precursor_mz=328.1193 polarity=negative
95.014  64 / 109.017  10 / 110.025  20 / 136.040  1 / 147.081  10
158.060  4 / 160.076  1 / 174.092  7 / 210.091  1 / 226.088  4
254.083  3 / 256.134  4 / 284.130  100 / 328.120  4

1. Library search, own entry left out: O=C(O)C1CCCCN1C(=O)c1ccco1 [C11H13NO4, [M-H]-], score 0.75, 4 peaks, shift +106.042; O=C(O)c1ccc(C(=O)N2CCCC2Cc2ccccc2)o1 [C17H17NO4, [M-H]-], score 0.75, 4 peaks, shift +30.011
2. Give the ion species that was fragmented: [M-H]-
3. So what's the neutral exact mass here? 329.1263
4. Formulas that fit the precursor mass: C18H19NO5 (+0.8 ppm), C10H20FN3O8 (+9.5 ppm), C12H17F2N7S (+9.6 ppm); 49 CHNOPSFCl formulas within 10 ppm
5. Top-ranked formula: C18H19NO5
6. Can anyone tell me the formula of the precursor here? C18H18NO5-
7. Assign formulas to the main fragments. 284.130 C17H18NO3-, 147.081 C10H11O-, 110.025 C5H4NO2-, 109.017 C5H3NO2-, 95.014 C5H3O2-
8. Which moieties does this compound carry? carboxylic acid, amide, methoxy, benzene ring, furan
9. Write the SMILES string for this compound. COc1ccc2c(c1)CC(C)N(C(=O)c1ccc(C(=O)O)o1)C2C
10. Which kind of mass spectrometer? Bruker timsTOF Pro 2
11. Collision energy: stepped 20/40/60 eV
12. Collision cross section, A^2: 187.7
